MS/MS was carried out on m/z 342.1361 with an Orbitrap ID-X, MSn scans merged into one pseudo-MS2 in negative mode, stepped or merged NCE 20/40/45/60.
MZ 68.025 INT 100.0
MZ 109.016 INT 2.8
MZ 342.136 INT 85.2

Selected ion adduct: [M-H]-. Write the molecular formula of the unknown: C20H17N5O. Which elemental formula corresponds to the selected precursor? C20H16N5O-. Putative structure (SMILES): CCc1ccc(-c2cc(C(=O)Nn3cnnc3)c3ccccc3n2)cc1.
